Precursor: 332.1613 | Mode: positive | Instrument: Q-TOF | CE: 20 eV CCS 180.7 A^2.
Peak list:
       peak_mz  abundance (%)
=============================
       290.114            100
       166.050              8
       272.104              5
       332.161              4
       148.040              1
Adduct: [M+H]+. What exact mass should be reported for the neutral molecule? 331.1532. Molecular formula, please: C17H21N3O4. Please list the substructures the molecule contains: amide, pyridine. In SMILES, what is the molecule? c1cnc(OC(C)C)cc1CNC(=O)c1ncoc1C1CCCO1.
